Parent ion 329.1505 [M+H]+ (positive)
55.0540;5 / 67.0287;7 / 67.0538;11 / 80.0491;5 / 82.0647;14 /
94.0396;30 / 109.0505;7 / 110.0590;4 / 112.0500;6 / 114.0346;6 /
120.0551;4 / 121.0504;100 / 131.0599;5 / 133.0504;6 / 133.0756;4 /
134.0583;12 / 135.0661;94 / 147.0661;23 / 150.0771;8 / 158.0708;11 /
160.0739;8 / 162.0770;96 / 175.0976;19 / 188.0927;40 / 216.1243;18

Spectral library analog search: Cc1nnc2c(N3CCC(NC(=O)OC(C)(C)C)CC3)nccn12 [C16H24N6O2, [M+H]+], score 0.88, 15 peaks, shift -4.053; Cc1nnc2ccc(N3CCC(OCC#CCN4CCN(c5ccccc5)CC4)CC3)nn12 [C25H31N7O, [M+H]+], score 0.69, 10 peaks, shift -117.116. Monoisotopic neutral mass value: 328.1448. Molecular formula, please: C16H17FN6O. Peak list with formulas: 216.1243 C11H14N5+, 188.0927 C9H10N5+, 175.0976 C9H11N4+, 162.0770 C7H8N5+, 147.0661 C7H7N4+, 135.0661 C6H7N4+, 121.0504 C5H5N4+, 82.0647 C5H8N+. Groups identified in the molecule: pyridine, pyrrolidine, aryl fluoride. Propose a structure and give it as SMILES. c1(F)ccc(OCC2CCN(c3nccn4c(C)nnc34)C2)nc1. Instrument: Orbitrap ID-X. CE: NCE 60%.
